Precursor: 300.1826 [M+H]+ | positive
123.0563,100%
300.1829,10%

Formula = C16H21N5O
Smiles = Cc1nn(C)cc1C(=O)N1CCN(Cc2ccncc2)CC1
Name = 1-(1,3-dimethyl-1H-pyrazole-4-carbonyl)-4-[(pyridin-4-yl)methyl]piperazine
Instrument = Bruker timsTOF Pro 2
Collision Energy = 20 eV
Ccs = 185.0
